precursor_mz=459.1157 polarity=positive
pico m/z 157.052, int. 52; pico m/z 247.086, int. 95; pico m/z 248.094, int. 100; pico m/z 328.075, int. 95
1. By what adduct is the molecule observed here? [M+H]+
2. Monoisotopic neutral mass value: 458.1082
3. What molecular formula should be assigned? C21H22N4O4S2
4. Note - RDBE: 13
5. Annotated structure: COc1cccc2c(Nc3ccc(S(N)(=O)=O)cc3)cc(C(=O)N3CCSCC3)nc12
6. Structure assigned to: 4-{[8-METHOXY-2-(THIOMORPHOLINE-4-CARBONYL)QUINOLIN-4-YL]AMINO}BENZENE-1-SULFONAMIDE
7. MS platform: Orbitrap ID-X
8. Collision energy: NCE 60
